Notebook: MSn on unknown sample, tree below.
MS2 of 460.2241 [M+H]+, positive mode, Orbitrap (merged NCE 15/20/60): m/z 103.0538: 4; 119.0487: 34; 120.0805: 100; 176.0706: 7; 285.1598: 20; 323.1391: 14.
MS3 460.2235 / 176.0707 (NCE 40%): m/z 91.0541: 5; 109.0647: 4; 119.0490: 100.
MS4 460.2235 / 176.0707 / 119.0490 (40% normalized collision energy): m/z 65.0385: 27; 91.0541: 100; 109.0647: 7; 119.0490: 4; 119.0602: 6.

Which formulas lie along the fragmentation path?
C27H30N3O4+, minus C17H20N2O2 gives C10H10NO2+, minus C2H3NO gives C8H7O+
1. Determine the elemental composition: C27H29N3O4
2. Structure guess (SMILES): CCOc1ccc(NC(=O)C(Cc2ccccc2)NC(=O)CNC(=O)c2ccc(C)cc2)cc1
